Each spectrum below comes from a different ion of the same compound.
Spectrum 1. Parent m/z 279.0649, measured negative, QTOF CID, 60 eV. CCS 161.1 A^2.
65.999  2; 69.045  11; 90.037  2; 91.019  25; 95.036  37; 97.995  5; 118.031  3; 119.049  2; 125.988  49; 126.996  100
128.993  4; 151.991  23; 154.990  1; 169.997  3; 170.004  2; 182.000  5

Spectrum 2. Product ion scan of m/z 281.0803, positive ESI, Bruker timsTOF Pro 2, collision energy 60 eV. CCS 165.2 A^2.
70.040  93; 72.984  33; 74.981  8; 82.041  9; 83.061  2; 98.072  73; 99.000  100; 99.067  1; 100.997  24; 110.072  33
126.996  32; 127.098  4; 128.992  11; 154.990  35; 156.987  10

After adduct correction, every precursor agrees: 280.0722 from 279.0649 as [M-H]-; 280.0730 from 281.0803 as [M+H]+.
Identify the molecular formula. C12H13ClN4O2
Annotate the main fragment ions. from the [M-H]- precursor, 182.000 C8H5ClNO2-, 151.991 C7H3ClNO-, 126.996 C6H4ClO-, 95.036 C3H3N4-, 91.019 C6H3O-
Structure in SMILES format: CCn1cnnc1CNC(=O)c1cc(Cl)ccc1O
Compound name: 5-chloro-N-[(4-ethyl-4H-1,2,4-triazol-3-yl)methyl]-2-hydroxybenzamide
